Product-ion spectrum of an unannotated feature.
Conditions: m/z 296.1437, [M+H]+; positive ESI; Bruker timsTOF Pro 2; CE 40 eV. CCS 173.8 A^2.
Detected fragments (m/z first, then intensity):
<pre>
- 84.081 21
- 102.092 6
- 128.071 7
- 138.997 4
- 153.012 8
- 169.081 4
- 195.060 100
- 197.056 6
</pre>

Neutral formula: C14H21N3O2S. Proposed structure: s1c(NC(=O)N2CCC(O)CC2)nc2c1CC(C)CC2.
